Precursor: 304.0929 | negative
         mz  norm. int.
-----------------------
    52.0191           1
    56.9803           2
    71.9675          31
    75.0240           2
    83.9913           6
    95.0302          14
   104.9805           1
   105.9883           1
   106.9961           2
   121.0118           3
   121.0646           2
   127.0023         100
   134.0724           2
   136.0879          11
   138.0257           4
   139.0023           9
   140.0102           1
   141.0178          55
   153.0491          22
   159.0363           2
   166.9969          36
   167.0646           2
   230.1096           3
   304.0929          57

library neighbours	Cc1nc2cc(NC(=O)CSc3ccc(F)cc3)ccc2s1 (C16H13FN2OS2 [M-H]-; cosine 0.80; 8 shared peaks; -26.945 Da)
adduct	[M-H]-
neutral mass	305.0998
formula	C15H16FN3OS
smiles	Cn1nc2c(c1NC(=O)CSc1ccc(F)cc1)CCC2
instrument	Orbitrap ID-X, MSn scans merged into one pseudo-MS2
collision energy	NCE 20/30/40/60 merged
